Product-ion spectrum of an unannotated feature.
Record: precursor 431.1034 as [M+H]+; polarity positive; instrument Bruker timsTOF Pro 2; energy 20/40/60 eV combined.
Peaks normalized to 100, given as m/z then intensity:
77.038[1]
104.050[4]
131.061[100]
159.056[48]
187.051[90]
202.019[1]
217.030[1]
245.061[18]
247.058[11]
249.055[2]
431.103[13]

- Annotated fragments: 245.061 C11H15Cl2N2+, 159.056 C9H7N2O+, 131.061 C8H7N2+, 104.050 C7H6N+
- Fragment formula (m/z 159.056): C9H7N2O+
- MolecularFormula: C21H20Cl2N4O2
- Enter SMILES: O=C(Cn1c(=O)cnc2ccccc21)N1CCCN(c2ccc(Cl)c(Cl)c2)CC1
